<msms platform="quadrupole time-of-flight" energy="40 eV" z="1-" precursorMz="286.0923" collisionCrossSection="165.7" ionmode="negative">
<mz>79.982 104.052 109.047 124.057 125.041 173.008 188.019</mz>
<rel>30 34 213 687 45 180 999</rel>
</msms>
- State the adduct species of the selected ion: [M-H]-
- Which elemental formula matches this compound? C13H18FNO3S
- Predicted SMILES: Cc1cc(F)cc(S(=O)(=O)NCC2CCCC2O)c1
